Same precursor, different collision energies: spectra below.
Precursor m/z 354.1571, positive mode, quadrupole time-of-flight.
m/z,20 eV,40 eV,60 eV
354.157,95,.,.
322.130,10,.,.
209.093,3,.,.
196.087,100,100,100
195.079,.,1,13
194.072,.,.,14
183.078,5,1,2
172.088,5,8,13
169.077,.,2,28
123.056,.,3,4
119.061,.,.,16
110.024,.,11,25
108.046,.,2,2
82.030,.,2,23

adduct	[M+H]+
formula	C18H19N5O3
smiles	COC1CC(c2nc(-c3cccnc3)c[nH]2)N(C(=O)c2ocnc2C)C1
name	3-{2-[(2S,4R)-4-methoxy-1-(4-methyl-1,3-oxazole-5-carbonyl)pyrrolidin-2-yl]-1H-imidazol-4-yl}pyridine
